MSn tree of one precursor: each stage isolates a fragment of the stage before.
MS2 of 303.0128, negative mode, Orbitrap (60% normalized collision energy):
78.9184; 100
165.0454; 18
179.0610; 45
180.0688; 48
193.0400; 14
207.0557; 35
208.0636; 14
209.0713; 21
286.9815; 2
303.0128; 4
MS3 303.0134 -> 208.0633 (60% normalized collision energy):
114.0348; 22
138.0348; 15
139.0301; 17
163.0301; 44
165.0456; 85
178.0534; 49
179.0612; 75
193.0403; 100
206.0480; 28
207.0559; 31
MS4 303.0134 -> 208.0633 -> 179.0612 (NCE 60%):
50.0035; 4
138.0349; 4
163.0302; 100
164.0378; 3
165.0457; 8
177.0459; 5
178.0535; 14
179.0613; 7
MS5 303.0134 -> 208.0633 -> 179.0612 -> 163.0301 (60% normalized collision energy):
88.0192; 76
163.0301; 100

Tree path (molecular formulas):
C14H12BrN2O- -(CH4Br)-> C13H8N2O- -(CHO)-> C12H7N2- -(CH4)-> C11H3N2-
{"adduct": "[M-H]-", "formula": "C14H13BrN2O", "class": "Benzene and substituted derivatives / Phenylpropanes", "smiles": "C(#N)C(C#N)=Cc1cc(Br)c(O)c(C(C)(C)C)c1"}
